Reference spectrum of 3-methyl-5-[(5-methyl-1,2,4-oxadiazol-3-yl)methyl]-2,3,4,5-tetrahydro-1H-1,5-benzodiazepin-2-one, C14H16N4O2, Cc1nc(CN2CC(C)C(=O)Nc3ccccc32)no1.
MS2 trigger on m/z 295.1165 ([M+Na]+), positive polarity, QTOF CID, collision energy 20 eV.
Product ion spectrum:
119.0872 22
133.0769 100 C8H9N2+
189.1005 87
190.1240 4
211.0856 24
222.1134 22
295.1205 18 C14H16N4NaO2+
CCS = 170.6
